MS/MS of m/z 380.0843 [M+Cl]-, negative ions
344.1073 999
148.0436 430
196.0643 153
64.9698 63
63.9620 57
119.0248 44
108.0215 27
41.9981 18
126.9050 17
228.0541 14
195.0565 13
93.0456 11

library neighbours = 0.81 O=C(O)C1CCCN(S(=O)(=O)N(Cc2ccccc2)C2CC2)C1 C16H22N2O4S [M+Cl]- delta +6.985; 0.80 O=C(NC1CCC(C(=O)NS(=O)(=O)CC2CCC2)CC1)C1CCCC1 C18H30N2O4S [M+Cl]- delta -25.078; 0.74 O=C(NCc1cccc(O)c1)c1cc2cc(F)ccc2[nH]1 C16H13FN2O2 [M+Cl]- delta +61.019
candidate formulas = C9H21ClFN7O2S (-0.3 ppm), C17H19N3O3S (+0.5 ppm), C18H12FN7 (+3.1 ppm), C14H26ClF2NS2 (-4.1 ppm), C10H22ClFN5O3P (+4.7 ppm); 37 CHNOPSFCl formulas within 5 ppm
formula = C17H19N3O3S
precursor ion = C17H19ClN3O3S-
fragments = 344.1073 C17H18N3O3S-; 148.0436 C5H10NO2S-; 119.0248 C6H3N2O-; 64.9698 HO2S-; 63.9620 O2S-
neutral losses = ClH (hydrogen chloride) to 344.1073
smiles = O=C(Nc1cccnc1)c1cccc(S(=O)(=O)N2CCCCC2)c1
name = 3-(piperidin-1-ylsulfonyl)-N-(pyridin-3-yl)benzamide
instrument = Orbitrap ID-X
collision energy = stepped or merged NCE 15/20/60
